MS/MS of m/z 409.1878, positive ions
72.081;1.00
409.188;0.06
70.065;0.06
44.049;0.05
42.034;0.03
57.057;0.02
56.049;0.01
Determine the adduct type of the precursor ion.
[M+H]+
Assigned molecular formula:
C22H24N4O4
Rings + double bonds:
13
Which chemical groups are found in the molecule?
amide; tertiary amine; benzene ring; pyrazole
2D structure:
CN(C)CCOc1cc(-c2cn[nH]c2)ccc1NC(=O)C1COc2ccccc2O1
Instrument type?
Orbitrap ID-X
Which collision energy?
NCE 20/30/60 merged
